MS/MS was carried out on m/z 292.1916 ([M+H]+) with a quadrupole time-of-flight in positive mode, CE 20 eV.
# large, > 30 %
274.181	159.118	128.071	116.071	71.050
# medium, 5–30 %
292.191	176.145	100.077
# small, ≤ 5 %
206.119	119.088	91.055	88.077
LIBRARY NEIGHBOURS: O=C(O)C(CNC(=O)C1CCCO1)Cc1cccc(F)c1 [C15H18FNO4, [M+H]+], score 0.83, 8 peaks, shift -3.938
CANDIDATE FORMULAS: C17H25NO3 (+3.0 ppm), C15H27F2NS (+3.8 ppm), C12H26ClN5O (+6.0 ppm); 10 CHNOPSFCl formulas within 10 ppm
FORMULA: C17H25NO3
NEUTRAL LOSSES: H2O (water) to 274.181
DIAGNOSTIC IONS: 91.055 = benzyl/tropylium
GROUPS: amide; alcohol; benzene ring
SMILES: CC(O)C(C)(CNC(=O)C1CCCO1)Cc1ccccc1
